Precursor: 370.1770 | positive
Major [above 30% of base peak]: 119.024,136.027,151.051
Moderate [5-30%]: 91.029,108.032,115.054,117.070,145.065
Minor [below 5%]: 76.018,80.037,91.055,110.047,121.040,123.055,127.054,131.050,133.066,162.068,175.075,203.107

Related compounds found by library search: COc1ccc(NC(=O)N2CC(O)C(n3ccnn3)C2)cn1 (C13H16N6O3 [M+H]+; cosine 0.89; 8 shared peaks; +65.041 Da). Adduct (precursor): [M+H]+. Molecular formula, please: C20H23N3O4. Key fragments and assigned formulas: 151.051 C7H7N2O2+, 136.027 C6H4N2O2+, 119.024 C6H3N2O+, 117.070 C9H9+, 108.032 C5H4N2O+. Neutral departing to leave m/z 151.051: C13H17NO2. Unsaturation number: 11. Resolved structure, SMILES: C1CCOc2cc(C3CCCN3C(=O)Nc3ccc(OC)nc3)ccc2O1. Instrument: Bruker timsTOF Pro 2. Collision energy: 60 eV. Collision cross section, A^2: 192.2.
